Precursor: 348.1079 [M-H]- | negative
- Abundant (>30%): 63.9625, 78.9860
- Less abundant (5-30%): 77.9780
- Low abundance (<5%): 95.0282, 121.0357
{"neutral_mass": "349.1148", "formula": "C18H20FNO3S", "fragments": "78.9860 CH3O2S-, 77.9780 CH2O2S-, 63.9625 O2S-", "smiles": "CC(C)S(=O)(=O)CC(=O)NC(c1ccccc1)c1cccc(F)c1", "instrument": "Bruker timsTOF Pro 2", "collision_energy": "60 eV", "ccs": "181.8"}
